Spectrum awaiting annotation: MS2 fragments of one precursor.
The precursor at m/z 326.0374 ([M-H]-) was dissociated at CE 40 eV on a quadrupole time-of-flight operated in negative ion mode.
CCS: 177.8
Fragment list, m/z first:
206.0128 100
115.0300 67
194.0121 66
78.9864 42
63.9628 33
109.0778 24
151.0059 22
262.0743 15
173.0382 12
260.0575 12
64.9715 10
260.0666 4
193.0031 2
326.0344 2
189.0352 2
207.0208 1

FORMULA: C13H14ClN3O3S
GROUPS: aniline nitrogen; benzene ring; aryl chloride
SMILES: O=S1(=O)CCC(CNc2nc(-c3cccc(Cl)c3)no2)C1
